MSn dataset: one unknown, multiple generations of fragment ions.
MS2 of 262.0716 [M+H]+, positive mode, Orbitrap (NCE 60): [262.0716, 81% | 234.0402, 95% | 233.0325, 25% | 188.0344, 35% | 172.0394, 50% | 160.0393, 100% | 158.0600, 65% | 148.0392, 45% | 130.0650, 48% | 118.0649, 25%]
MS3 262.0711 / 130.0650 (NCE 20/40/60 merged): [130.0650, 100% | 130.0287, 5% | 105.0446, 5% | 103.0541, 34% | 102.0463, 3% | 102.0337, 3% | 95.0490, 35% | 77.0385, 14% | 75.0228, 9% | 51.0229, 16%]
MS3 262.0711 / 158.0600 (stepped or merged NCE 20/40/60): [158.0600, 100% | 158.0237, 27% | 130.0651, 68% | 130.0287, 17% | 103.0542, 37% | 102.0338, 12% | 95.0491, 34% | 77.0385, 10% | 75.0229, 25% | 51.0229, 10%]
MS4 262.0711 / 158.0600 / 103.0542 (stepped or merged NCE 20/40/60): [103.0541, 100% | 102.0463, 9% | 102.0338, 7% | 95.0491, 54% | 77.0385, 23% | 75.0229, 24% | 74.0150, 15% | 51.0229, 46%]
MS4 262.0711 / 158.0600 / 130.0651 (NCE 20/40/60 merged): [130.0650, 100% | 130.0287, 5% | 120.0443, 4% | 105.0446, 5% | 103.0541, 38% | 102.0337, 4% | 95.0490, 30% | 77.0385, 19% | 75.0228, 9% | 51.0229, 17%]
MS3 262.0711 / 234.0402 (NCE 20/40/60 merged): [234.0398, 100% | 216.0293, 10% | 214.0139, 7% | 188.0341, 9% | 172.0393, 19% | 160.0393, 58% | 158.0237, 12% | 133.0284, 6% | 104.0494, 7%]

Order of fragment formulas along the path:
C13H12NO5+, minus C3H4O4 gives C10H8NO+, minus C2HNO gives C8H7+
C13H12NO5+, minus C3H4O4 gives C10H8NO+, minus CO gives C9H8N+
C13H12NO5+, minus C2H4 gives C11H8NO5+
Q: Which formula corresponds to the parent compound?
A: C13H11NO5
Q: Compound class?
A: Organoheterocyclic compounds > Quinolines and derivatives > Quinoline carboxylic acids
Q: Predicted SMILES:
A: c1(=O)c(C(=O)O)cn(CC)c2cc3c(cc12)OCO3
Q: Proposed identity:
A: oxolinic acid
